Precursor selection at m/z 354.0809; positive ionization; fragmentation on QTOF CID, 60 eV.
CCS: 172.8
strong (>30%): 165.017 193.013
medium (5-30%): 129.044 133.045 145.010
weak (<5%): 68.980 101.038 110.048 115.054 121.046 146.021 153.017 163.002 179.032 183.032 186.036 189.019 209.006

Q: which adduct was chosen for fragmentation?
[M+H]+
State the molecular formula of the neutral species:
C16H16FNO5S
Elucidated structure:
O=C(O)C1COCCN1C(=O)c1sc2cccc(F)c2c1COC
